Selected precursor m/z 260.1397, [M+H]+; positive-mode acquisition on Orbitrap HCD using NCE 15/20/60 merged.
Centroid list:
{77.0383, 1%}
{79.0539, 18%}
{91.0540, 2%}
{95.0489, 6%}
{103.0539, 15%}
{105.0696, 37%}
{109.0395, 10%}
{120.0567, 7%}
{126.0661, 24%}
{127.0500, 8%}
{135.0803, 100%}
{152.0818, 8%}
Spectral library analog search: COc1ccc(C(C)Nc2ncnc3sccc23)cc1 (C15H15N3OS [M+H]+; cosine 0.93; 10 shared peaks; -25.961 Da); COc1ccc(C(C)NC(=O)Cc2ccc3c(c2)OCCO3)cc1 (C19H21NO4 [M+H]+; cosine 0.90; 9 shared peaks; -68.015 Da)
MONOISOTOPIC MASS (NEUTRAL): 259.1321
Formulas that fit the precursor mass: C6H19ClFN7O (+0.2 ppm), C7H17N9S (-1.3 ppm), C14H17N3O2 (+1.3 ppm), C9H18ClN7 (+4.6 ppm); 7 CHNOPSFCl formulas within 5 ppm
What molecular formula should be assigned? C14H17N3O2
Formula, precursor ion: C14H18N3O2+
Diagnostic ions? 91.0540 = benzyl/tropylium
Identify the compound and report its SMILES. COc1ccc(C(C)NC(=O)c2ccn(C)n2)cc1
